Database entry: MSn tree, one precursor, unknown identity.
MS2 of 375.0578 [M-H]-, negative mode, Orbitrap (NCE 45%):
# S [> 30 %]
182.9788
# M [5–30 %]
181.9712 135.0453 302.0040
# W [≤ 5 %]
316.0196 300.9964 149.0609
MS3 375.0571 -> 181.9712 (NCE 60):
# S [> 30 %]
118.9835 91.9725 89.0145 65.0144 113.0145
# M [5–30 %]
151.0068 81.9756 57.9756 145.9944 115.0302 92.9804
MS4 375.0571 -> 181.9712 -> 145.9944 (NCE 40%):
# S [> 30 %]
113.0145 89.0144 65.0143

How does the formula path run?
C18H16ClN2O3S- -(C11H13O3)-> C7H3ClN2S- -(ClH)-> C7H2N2S-
{"formula": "C18H17ClN2O3S", "class": "Methoxybenzenes", "smiles": "COc1ccc(CCC(=O)Nc2nc3ccc(Cl)cc3s2)cc1OC"}
